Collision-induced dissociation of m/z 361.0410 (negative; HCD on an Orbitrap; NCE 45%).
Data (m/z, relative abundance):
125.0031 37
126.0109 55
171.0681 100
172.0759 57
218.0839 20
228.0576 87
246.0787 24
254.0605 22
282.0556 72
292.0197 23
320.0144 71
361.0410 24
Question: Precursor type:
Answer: [M-H]-
Question: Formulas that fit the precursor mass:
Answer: C17H15ClN2O3S (-2.5 ppm), C7H11Cl2F3N10 (-4.0 ppm), C10H15ClN8OS2 (-4.4 ppm), C11H18F3N2O2PS2 (-4.6 ppm); 80 CHNOPSFCl formulas within 5 ppm
Question: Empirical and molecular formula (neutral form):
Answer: C17H15ClN2O3S
Question: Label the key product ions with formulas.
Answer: 172.0759 C11H10NO-; 126.0109 C6H5ClN-
Question: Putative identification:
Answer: N-(4-CHLOROPHENYL)-4-(3,5-DIMETHYL-1,2-OXAZOL-4-YL)BENZENE-1-SULFONAMIDE
Question: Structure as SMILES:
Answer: Cc1noc(C)c1-c1ccc(S(=O)(=O)Nc2ccc(Cl)cc2)cc1
